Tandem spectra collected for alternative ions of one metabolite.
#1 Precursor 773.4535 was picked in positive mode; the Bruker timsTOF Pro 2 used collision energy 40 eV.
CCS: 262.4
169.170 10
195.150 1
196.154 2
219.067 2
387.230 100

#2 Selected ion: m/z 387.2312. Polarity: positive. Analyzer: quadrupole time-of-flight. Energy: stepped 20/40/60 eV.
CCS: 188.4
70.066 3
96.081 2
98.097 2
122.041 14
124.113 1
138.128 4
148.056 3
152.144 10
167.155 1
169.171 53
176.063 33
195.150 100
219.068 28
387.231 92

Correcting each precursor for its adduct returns 386.2231 from 773.4535 as [2M+H]+; 386.2239 from 387.2312 as [M+H]+.
Question: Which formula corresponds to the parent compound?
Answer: C20H27FN6O
Question: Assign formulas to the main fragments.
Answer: from the [M+H]+ precursor, 219.068 C10H8FN4O+, 195.150 C11H19N2O+, 176.063 C9H7FN3+, 169.171 C10H21N2+, 152.144 C10H18N+
Question: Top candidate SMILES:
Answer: CN1CCC(C2CCN(C(=O)NCc3nc(-c4ccc(F)cc4)n[nH]3)C2)CC1
